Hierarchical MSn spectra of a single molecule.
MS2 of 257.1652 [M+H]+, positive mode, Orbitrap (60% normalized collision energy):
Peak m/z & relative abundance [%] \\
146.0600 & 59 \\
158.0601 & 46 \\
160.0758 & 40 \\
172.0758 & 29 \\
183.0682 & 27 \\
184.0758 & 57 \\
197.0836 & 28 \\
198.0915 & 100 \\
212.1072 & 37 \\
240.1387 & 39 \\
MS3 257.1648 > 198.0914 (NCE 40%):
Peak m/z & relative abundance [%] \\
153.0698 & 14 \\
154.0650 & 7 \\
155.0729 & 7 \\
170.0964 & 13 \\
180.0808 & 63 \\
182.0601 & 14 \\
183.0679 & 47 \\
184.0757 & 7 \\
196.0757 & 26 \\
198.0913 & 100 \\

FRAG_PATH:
C16H21N2O+ -(C3H9N)-> C13H12NO+
formula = C16H20N2O
smiles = CC1=CC2Cc3[nH]c(=O)ccc3C3(C1)NCCCC23
name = huperzine b
